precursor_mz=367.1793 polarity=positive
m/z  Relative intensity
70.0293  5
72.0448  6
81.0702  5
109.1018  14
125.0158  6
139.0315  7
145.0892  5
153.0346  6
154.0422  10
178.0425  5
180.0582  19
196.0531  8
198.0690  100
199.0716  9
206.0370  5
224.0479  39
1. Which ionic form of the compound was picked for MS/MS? [M+H]+
2. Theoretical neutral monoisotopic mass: 366.1710
3. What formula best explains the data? C19H27ClN2O3
4. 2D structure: CC1(C)CC(CNC(=O)N2CCOC(c3cccc(Cl)c3)C2)CCO1
5. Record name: 2-(3-chlorophenyl)-N-[(2,2-dimethyloxan-4-yl)methyl]morpholine-4-carboxamide
6. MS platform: Bruker timsTOF Pro 2
7. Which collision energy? 40 eV
8. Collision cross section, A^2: 188.6
